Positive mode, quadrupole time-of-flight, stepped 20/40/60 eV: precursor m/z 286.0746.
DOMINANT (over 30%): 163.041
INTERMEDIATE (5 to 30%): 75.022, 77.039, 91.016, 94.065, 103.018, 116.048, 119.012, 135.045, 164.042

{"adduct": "[M+H]+", "formula": "C12H15NO5S", "smiles": "COC(=O)c1ccc(C(=O)NCCS(C)(=O)=O)cc1"}
